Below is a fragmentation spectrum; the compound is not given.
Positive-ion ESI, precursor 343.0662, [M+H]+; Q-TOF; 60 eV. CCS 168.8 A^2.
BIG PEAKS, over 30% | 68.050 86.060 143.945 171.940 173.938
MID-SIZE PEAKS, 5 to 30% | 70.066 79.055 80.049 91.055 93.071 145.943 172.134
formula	C14H19BrN2O3
smiles	O=C(c1cc(Br)c[nH]1)N1CC(O)CC1C1CCCOC1
